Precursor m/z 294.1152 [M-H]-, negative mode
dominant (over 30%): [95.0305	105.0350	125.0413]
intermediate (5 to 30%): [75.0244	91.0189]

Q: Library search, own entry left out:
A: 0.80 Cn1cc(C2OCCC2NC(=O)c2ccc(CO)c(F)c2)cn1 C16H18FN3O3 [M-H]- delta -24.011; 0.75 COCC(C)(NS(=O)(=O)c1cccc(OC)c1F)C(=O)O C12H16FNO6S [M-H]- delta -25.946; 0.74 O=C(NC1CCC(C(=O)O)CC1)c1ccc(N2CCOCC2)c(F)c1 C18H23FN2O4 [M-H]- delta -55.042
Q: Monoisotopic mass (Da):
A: 295.1220
Q: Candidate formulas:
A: C15H18FNO4 (+1.7 ppm), C10H21N3O5S (+7.7 ppm), C15H19ClFN3 (-9.1 ppm); 27 CHNOPSFCl formulas within 10 ppm
Q: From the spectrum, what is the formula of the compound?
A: C15H18FNO4
Q: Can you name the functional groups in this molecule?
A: carboxylic acid, amide, methoxy, benzene ring, aryl fluoride
Q: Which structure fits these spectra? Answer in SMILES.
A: COc1cccc(C(=O)N(CC(C)C(=O)O)C2CC2)c1F
Q: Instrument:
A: Bruker timsTOF Pro 2
Q: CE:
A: 40 eV
Q: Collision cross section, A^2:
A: 169.8
